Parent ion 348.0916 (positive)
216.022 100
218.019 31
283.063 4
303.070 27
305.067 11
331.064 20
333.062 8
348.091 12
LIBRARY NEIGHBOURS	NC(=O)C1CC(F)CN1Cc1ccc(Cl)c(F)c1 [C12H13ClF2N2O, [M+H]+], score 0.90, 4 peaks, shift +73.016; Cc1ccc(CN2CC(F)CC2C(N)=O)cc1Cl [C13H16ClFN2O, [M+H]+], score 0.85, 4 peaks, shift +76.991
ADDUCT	[M+H]+
NEUTRAL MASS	347.0837
CANDIDATE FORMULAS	C17H15ClFN3O2 (+1.8 ppm), C12H20F3NO3S2 (+1.9 ppm), C13H21Cl2F2NO3 (-6.7 ppm), C11H20Cl2FN3O4 (+8.2 ppm), C9H16F3N5O4S (-9.2 ppm); 84 CHNOPSFCl formulas within 10 ppm
FORMULA	C17H15ClFN3O2
PRECURSOR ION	C17H16ClFN3O2+
FRAGMENTS	331.064 C17H13ClFN2O2+, 303.070 C16H13ClFN2O+, 283.063 C16H12ClN2O+
NEUTRAL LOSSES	H3N (ammonia) to 331.064; CH3NO (formamide (or NH3 + CO)) to 303.070
SMILES	NC(=O)C1CC(F)CN1C(=O)c1cc(-c2ccccn2)ccc1Cl
NAME	(2S,4R)-1-[2-chloro-5-(pyridin-2-yl)benzoyl]-4-fluoropyrrolidine-2-carboxamide
INSTRUMENT	Bruker timsTOF Pro 2
COLLISION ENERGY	20 eV
CCS	172.7
